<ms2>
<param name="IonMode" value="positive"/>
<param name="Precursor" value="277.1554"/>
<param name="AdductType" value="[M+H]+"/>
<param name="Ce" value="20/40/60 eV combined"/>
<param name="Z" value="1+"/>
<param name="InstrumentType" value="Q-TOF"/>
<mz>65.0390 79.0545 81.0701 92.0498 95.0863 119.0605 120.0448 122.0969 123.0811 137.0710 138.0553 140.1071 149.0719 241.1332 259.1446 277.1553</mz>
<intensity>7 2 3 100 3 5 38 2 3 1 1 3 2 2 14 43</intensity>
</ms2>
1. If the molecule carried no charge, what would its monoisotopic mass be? 276.1474
2. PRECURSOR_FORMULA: C15H21N2O3+
3. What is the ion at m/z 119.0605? C7H7N2+
4. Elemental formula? C15H20N2O3
5. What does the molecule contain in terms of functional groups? carboxylic acid, amide, pyridine, piperidine
6. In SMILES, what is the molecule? Cc1cccc(C(=O)N2CCCCC2CCC(=O)O)n1
